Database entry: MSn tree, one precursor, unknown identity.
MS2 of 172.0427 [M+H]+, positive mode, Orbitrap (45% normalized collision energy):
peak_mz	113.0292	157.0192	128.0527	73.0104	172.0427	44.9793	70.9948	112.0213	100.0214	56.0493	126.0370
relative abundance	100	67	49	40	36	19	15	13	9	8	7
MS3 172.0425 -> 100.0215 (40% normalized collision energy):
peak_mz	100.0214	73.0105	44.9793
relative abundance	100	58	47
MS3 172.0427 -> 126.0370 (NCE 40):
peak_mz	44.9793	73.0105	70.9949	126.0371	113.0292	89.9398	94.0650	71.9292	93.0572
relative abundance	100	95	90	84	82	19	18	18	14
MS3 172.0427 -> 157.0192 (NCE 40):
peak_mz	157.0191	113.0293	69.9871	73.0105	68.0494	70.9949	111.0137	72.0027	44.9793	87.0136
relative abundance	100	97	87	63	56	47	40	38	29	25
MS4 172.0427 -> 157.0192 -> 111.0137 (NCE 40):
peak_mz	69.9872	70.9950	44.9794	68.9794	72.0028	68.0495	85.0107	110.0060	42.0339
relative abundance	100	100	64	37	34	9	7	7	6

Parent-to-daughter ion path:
C7H10NO2S+ -(C3H4O2)-> C4H6NS+
C7H10NO2S+ -(CH2O2)-> C6H8NS+
C7H10NO2S+ -(CH3)-> C6H7NO2S+ -(CH2O2)-> C5H5NS+
1. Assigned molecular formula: C7H9NO2S
2. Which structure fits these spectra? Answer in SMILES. CCc1nc(C)c(C(=O)O)s1
